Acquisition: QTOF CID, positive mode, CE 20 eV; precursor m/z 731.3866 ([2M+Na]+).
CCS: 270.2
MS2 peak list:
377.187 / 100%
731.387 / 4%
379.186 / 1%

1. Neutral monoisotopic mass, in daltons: 354.1977
2. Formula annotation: C18H30N2O3S
